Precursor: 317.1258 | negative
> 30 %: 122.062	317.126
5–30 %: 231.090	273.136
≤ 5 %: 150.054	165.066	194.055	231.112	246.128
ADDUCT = [M-H]-
FORMULA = C15H18N4O4
RDBE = 9
SMILES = CC(C)(C(=O)O)n1ccc(NC(=O)c2noc3c2CCCC3)n1
INSTRUMENT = Bruker timsTOF Pro 2
COLLISION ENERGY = 20 eV
CCS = 186.3
